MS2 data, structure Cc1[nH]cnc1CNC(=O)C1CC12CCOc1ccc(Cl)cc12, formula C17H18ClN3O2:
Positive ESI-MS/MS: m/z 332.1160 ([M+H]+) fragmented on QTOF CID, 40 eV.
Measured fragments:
│ m/e │ abundance │ Annotation │
│ 95.0608 │ 999 │ C5H7N2+ │
│ 129.0704 │ 38 │ C10H9+ │
│ 157.0650 │ 36 │ C11H9O+ │
│ 158.0729 │ 102 │  │
│ 165.0107 │ 62 │ C9H6ClO+ │
│ 186.0675 │ 41 │  │
│ 193.0417 │ 73 │ C11H10ClO+ │
│ 221.0370 │ 60 │ C12H10ClO2+ │
